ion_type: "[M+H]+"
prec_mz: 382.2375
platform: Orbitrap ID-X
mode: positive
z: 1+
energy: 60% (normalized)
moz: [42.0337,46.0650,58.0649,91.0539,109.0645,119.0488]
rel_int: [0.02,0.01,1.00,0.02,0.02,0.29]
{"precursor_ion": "C24H32NO3+", "formula": "C24H31NO3", "groups": "ester; alcohol; tertiary amine; benzene ring", "smiles": "Cc1ccc(C(=O)Oc2ccc(C(CN(C)C)C3(O)CCCCC3)cc2)cc1", "name": "Ansofaxine"}
